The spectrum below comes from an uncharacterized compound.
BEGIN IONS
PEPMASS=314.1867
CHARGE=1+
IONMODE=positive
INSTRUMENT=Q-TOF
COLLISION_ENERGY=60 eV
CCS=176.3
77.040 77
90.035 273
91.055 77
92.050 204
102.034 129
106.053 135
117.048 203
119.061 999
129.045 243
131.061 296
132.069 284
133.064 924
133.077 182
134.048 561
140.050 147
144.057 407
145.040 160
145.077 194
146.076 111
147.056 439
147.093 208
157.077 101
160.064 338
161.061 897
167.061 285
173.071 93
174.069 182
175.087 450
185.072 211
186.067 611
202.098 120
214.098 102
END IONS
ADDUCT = [M+H]+
FORMULA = C18H23N3O2
SMILES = CCn1c(=O)c(N2CC(C)OC(C3CC3)C2)nc2ccccc21
